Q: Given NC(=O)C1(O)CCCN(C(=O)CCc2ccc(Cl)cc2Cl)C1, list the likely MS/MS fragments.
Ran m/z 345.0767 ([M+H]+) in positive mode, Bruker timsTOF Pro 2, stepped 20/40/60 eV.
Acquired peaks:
**Dominant, >30%** 345.077 [C15H19Cl2N2O3+],172.992 [C8H7Cl2+],158.977 [C7H5Cl2+],145.098 [C6H13N2O2+],100.076 [C5H10NO+]
**Intermediate, 5-30%** 300.057 [C14H16Cl2NO2+],137.016 [C8H6Cl+],127.087 [C6H11N2O+],110.061 [C6H8NO+],102.047 [C8H6+],84.082 [C5H10N+]
**Minor, <5%** 128.072 [C6H10NO2+],123.001 [C7H4Cl+]
